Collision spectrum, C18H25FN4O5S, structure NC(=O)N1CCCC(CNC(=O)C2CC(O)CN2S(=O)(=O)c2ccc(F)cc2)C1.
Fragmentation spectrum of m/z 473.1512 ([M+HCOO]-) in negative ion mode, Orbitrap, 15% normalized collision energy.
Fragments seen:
```
[41.998, 0.07] <CNO->
[44.998, 0.12]
[158.992, 0.24]
[384.139, 0.33] <C17H23FN3O4S->
[427.145, 1.00] <C18H24FN4O5S->
[473.151, 0.06]
```
